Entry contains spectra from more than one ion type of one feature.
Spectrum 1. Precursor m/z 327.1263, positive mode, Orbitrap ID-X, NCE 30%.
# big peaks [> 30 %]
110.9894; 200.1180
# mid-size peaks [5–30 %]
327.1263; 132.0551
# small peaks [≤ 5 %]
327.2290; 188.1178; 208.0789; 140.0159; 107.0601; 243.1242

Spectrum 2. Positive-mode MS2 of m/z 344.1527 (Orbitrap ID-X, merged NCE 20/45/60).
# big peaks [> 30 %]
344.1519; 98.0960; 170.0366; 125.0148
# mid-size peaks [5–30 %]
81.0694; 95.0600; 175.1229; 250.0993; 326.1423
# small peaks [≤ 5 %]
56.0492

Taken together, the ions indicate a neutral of 326.1190 from 327.1263 as [M+H]+, 326.1189 from 344.1527 as [M+NH4]+.
Write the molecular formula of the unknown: C17H18N4OS. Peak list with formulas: from the [M+H]+ precursor, 208.0789 C11H14NOS+; 200.1180 C12H14N3+; 188.1178 C11H14N3+; 132.0551 C7H6N3+; 110.9894 C5H3OS+. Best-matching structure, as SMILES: N#Cc1cccnc1N1CCC(CNC(=O)c2cccs2)CC1.
